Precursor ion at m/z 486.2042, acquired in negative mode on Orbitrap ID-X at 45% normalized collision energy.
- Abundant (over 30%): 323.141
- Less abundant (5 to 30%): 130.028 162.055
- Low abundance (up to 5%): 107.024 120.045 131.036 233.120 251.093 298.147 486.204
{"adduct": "[M-H]-", "formula": "C26H26FN7O2", "precursor_ion": "C26H25FN7O2-", "fragments": "323.141 C17H16FN6-; 162.055 C9H8NO2-; 120.045 C7H6NO-", "groups": "amide, tertiary amine, aniline nitrogen, benzene ring, piperazine, pyrimidine, aryl fluoride", "name": "Avitinib", "smiles": "c1c(Nc2nc(Oc3cccc(NC(=O)C=C)c3)c3cc[nH]c3n2)ccc(N2CCN(C)CC2)c1F"}
